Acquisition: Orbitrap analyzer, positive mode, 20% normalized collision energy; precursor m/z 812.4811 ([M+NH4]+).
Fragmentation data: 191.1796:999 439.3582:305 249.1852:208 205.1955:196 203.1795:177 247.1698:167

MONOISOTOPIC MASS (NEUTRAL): 794.4453
Determine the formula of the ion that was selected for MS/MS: C42H70NO14+
Fragment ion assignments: 439.3582 C30H47O2+, 249.1852 C16H25O2+, 247.1698 C16H23O2+, 205.1955 C15H25+, 203.1795 C15H23+, 191.1796 C14H23+
The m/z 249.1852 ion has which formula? C16H25O2+
Neutral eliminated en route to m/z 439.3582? C12H23NO12
Suggest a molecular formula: C42H66O14
Calculate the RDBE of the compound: 10
Class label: Terpene glycosides
Pathway/superclass/class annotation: Terpenoids; Triterpenoids
Groups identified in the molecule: carboxylic acid, ester, alcohol, glycoside
Canonical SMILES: CC1(C)CCC2(C(=O)OC3OC(CO)C(O)C(O)C3O)CCC3(C)C(=CCC4C5(C)CCC(OC6OC(C(=O)O)C(O)C(O)C6O)C(C)(C)C5CCC43C)C2C1
Substance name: Wedelin
